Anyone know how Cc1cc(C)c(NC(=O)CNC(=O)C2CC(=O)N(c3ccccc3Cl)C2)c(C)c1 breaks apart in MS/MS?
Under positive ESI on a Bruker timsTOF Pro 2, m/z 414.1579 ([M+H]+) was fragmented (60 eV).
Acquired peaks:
194.0369 49, 140.0264 100, 138.0108 24, 136.1124 64, 121.0886 28, 119.0857 37
Ion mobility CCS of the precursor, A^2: 195.8
